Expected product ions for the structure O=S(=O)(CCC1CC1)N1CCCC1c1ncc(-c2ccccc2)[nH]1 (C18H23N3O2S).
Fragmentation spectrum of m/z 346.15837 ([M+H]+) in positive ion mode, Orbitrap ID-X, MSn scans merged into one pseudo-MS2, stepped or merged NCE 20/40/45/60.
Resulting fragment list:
65.03849 <11>,
91.05413 <41>,
102.04633 <6>,
103.05414 <8>,
104.04938 <11> [C7H6N+],
117.05720 <10>,
118.06500 <56>,
130.06503 <11>,
145.07585 <44> [C9H9N2+],
154.06499 <7> [C11H8N+],
157.07590 <18> [C10H9N2+],
158.08370 <83> [C10H10N2+],
181.07597 <14> [C12H9N2+],
182.08381 <33> [C12H10N2+],
183.09164 <54> [C12H11N2+],
184.09939 <100> [C12H12N2+],
185.10723 <24> [C12H13N2+],
195.09161 <9> [C13H11N2+],
197.10724 <49> [C13H13N2+],
346.15802 <7> [C18H24N3O2S+]
